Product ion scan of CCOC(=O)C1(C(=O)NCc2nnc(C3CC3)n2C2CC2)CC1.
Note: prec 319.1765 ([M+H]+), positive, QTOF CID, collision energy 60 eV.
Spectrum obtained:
strong (>30%): 95.014 [C5H3O2+] 113.024 [C5H5O3+]
medium (5-30%): 122.072 [C6H8N3+] 162.104 [C9H12N3+] 160.088 [C9H10N3+] 119.061 [C7H7N2+] 134.072 [C7H8N3+] 94.066 85.029 [C4H5O2+] 121.065 77.039
Collision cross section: 179.7
